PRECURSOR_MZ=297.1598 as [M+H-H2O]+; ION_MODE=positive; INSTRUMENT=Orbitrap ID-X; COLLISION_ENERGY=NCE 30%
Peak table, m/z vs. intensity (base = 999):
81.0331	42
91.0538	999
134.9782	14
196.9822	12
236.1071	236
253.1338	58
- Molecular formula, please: C18H22N2O3
- Annotation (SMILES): N#CCCN(Cc1ccccc1)C(=O)C1CCCCC1C(=O)O
